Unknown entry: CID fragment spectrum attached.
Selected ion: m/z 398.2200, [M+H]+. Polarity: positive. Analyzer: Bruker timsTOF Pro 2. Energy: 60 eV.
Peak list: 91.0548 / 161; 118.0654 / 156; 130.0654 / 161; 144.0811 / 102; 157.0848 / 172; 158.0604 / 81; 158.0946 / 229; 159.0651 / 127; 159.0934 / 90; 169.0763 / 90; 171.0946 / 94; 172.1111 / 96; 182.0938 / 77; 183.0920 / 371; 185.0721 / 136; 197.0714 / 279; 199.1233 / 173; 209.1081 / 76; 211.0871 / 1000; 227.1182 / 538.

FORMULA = C21H27N5O3
SMILES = COCCc1noc(CN(C)C(=O)c2cnn(-c3ccc(C)cc3)c2C(C)C)n1
